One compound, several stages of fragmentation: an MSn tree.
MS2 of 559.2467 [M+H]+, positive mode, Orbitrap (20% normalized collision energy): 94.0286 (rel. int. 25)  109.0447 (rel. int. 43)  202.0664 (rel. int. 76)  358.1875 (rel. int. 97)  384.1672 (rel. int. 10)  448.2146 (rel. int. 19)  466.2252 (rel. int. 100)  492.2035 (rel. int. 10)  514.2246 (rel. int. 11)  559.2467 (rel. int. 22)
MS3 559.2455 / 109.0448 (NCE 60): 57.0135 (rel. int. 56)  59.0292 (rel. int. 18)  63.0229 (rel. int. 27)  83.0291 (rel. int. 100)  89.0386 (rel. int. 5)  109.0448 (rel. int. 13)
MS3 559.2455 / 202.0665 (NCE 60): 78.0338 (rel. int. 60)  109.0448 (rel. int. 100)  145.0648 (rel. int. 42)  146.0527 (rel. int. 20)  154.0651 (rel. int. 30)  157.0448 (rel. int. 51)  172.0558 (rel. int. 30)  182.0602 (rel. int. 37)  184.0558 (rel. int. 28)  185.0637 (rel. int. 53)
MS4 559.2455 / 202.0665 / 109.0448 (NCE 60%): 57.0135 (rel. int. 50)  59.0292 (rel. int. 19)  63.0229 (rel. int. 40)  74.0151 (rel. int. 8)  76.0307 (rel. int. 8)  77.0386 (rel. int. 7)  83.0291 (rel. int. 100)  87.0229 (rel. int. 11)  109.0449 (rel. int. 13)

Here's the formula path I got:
C30H32FN6O4+, minus C23H26N6O4 gives C7H6F+
Which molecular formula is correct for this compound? C30H31FN6O4. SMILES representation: COc1c(C)cc(NC(=O)c2nn(Cc3ccc(F)cc3)c3c2CN(C(=O)c2ccc[nH]2)CC3(C)C(N)=O)cc1C.
